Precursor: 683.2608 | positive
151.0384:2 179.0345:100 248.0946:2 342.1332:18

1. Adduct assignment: [2M+H]+
2. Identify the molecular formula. C19H19NO5
3. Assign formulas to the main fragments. 342.1332 C19H20NO5+, 179.0345 C9H7O4+
4. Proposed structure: c1ccc(OC2CCN(C(=O)c3cccc(OCC(=O)O)c3)C2)cc1
5. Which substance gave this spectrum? 2-{3-[(3R)-3-phenoxypyrrolidine-1-carbonyl]phenoxy}acetic acid
6. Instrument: Bruker timsTOF Pro 2
7. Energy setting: 60 eV
8. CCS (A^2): 255.2
